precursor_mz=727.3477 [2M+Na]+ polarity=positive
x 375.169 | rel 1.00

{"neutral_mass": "352.1787", "formula": "C21H24N2O3", "rdbe": "11", "instrument": "Bruker timsTOF Pro 2", "collision_energy": "40 eV", "ccs": "268.3"}
